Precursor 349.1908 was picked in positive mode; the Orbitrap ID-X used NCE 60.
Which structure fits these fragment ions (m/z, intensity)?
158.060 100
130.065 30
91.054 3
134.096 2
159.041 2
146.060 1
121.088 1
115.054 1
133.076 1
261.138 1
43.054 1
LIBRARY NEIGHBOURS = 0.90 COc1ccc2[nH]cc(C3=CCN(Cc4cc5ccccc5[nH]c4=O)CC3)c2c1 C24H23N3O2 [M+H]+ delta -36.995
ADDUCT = [M+H]+
CANDIDATE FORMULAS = C14H25F5N2O2 (-0.3 ppm), C22H24N2O2 (-0.7 ppm), C11H27ClF2N6O2 (-4.8 ppm); 20 CHNOPSFCl formulas within 5 ppm
FORMULA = C22H24N2O2
RDBE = 12
GROUPS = amide, benzene ring, pyridine
SMILES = CCCC(=O)N(Cc1cc2ccccc2[nH]c1=O)c1ccc(C)c(C)c1
